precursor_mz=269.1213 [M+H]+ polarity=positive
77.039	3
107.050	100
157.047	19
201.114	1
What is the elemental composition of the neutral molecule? C12H14F2N4O. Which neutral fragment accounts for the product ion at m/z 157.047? C4H8N4. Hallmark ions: 107.050 = hydroxybenzyl; 77.039 = phenyl. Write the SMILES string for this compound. Cc1nc(NCc2ccc(OC(F)F)cc2)n(C)n1. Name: N-{[4-(difluoromethoxy)phenyl]methyl}-1,3-dimethyl-1H-1,2,4-triazol-5-amine. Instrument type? Bruker timsTOF Pro 2. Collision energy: 40 eV. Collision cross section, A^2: 156.5.
